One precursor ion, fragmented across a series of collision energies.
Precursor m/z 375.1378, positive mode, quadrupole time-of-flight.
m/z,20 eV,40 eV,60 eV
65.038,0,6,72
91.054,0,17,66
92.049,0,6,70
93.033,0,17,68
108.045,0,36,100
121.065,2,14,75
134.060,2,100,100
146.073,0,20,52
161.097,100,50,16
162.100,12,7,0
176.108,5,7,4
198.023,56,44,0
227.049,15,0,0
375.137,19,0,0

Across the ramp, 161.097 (C11H13O+) is the base peak at the low end and 134.060 (C8H8NO+) at the high end.
adduct	[M+H]+
fragments	198.023 C8H8NO3S+; 161.097 C11H13O+; 146.073 C10H10O+; 134.060 C8H8NO+; 121.065 C8H9O+; 93.033 C6H5O+; 92.049 C6H6N+; 91.054 C7H7+
formula	C19H22N2O4S
smiles	O=S(=O)(c1ccc(NC(C)=O)cc1)N1CCC(c2ccc(OC)cc2)C1
name	N-(4-{[3-(4-methoxyphenyl)pyrrolidin-1-yl]sulfonyl}phenyl)acetamide
